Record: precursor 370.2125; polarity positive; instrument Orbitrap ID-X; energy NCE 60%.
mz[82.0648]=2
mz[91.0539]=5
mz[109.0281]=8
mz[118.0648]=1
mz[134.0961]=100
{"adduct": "[M+H]+", "formula": "C21H27N3O3", "fragments": "134.0961 C9H12N+; 109.0281 C6H5O2+; 91.0539 C7H7+", "groups": "amide, tertiary amine, benzene ring, piperidine, furan", "smiles": "Cc1occc1C(=O)NC1CCN(C(=O)C(c2ccccc2)N(C)C)CC1"}
